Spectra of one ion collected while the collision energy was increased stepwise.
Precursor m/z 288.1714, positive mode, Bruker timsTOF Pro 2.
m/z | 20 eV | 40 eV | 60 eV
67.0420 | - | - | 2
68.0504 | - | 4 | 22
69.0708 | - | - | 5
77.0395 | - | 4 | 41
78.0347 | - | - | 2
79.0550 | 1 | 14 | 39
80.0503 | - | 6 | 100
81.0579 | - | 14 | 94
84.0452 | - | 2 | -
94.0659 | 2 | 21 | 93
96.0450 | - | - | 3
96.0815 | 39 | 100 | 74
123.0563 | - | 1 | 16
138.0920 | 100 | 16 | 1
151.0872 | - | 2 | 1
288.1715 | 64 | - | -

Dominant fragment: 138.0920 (C8H12NO+) at low energy, 80.0503 (C5H6N+) at high energy.
1. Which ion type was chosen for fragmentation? [M+H-H2O]+
2. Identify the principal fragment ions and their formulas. 138.0920 C8H12NO+, 96.0815 C6H10N+, 94.0659 C6H8N+, 81.0579 C5H7N+, 80.0503 C5H6N+, 79.0550 C6H7+, 77.0395 C6H5+, 68.0504 C4H6N+
3. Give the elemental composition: C16H23N3O3
4. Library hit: 3-{3-[4-(2-hydroxyethyl)piperazin-1-yl]propyl}-2,3-dihydro-1,3-benzoxazol-2-one
5. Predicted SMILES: O=c1oc2ccccc2n1CCCN1CCN(CCO)CC1
